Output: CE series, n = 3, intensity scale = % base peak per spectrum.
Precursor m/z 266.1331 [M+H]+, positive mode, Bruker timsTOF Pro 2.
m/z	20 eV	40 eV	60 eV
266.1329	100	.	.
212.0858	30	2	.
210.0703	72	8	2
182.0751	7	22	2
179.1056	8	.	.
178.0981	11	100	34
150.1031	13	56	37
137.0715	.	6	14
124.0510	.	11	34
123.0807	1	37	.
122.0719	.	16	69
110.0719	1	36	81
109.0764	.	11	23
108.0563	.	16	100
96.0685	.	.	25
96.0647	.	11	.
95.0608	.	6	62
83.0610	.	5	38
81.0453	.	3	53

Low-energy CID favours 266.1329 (C13H20N3OS+), whereas high-energy CID favours 108.0563 (C5H6N3+).
Interpreted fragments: 212.0858 C9H14N3OS+, 210.0703 C9H12N3OS+, 182.0751 C8H12N3S+, 178.0981 C9H12N3O+, 150.1031 C8H12N3+, 137.0715 C7H9N2O+, 124.0510 C5H6N3O+, 122.0719 C6H8N3+. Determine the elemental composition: C13H19N3OS. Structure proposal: CC=CCSC1CCCN(c2cnn(C)c2)C1=O. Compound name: 3-(but-2-en-1-ylsulfanyl)-1-(1-methyl-1H-pyrazol-4-yl)piperidin-2-one.
